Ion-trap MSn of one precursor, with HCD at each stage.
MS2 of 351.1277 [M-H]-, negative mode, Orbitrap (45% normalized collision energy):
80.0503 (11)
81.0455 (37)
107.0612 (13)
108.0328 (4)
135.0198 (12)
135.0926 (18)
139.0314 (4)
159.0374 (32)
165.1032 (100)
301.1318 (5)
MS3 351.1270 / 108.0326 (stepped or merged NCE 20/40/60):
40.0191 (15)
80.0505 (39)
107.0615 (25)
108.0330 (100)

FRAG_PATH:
C16H17F2N4O3-, minus C11H13F2N2O2 gives C5H4N2O-
{"formula": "C16H18F2N4O3", "smiles": "c1nc(OC(F)F)ccc1NC(=O)c1cnn(C2CCOCC2)c1C"}
